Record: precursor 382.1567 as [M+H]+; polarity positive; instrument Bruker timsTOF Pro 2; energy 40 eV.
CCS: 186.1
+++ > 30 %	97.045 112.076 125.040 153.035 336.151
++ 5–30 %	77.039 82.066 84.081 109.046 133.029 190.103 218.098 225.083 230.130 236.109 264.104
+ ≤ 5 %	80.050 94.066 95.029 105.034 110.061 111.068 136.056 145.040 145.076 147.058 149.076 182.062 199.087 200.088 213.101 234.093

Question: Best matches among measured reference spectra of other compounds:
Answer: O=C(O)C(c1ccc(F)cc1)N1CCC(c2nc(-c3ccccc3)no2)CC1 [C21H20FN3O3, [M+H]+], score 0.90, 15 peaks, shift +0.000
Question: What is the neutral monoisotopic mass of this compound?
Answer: 381.1489
Question: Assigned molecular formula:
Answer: C21H20FN3O3
Question: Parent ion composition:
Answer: C21H21FN3O3+
Question: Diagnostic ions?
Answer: 109.046 = fluorobenzyl; 84.081 = tetrahydropyridinium (piperidine type)
Question: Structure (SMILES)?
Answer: O=C(O)C(c1ccccc1F)N1CCC(c2nc(-c3ccccc3)no2)CC1
